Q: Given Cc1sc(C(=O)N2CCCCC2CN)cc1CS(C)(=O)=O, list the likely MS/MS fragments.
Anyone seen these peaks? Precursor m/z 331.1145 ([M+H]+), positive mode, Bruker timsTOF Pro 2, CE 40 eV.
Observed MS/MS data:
98.0967: 18,
110.0189: 18,
137.0060: 27,
138.0139: 45,
216.9996: 67,
235.1035: 100,
252.1303: 16
